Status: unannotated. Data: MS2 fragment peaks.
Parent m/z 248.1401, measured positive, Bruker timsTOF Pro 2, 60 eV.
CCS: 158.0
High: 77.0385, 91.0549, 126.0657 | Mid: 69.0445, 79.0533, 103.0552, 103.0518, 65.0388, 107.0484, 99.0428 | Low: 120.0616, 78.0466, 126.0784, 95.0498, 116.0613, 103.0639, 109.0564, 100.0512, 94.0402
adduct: [M+H]+
formula: C13H17N3O2
smiles: CCc1cccc(OCCn2ncn(C)c2=O)c1
name: 1-[2-(3-ethylphenoxy)ethyl]-4-methyl-4,5-dihydro-1H-1,2,4-triazol-5-one
